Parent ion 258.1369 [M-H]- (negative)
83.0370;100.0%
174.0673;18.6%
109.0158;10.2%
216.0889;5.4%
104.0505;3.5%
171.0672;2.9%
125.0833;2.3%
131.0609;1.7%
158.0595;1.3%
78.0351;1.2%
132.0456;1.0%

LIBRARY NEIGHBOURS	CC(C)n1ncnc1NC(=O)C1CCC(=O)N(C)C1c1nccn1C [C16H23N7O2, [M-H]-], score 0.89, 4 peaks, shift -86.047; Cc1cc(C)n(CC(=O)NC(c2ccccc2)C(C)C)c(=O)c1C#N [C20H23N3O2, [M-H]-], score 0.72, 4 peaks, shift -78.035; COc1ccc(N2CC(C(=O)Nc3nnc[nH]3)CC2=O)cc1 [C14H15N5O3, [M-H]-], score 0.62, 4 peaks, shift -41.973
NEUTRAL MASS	259.1433
FORMULA	C13H17N5O
PRECURSOR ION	C13H16N5O-
FRAGMENTS	216.0889 C10H10N5O-, 109.0158 C3HN4O-, 104.0505 C7H6N-, 83.0370 C2H3N4-
SMILES	CC(C)n1ncnc1NC(=O)CCc1ccncc1
INSTRUMENT	Bruker timsTOF Pro 2
COLLISION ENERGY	40 eV
CCS	163.8
